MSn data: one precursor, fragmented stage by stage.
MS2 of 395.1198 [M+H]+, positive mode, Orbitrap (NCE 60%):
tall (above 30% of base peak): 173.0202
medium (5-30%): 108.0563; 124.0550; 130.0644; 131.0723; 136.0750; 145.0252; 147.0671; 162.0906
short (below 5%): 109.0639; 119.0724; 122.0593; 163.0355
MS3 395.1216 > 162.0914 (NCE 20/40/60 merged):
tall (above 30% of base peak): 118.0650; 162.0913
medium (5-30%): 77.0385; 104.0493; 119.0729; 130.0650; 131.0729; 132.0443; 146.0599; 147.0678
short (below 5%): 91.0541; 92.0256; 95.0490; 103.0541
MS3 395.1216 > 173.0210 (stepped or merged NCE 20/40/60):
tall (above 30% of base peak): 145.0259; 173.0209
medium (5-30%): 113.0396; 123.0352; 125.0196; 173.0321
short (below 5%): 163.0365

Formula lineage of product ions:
C19H18F3N2O4+ -(C9H6F3NO3)-> C10H12NO+
C19H18F3N2O4+ -(C11H14N2O3)-> C8H4F3O+
- Candidate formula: C19H17F3N2O4
- Structure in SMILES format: COc1ccc(N2CC(CNC(=O)c3cccc(C(F)(F)F)c3)OC2=O)cc1
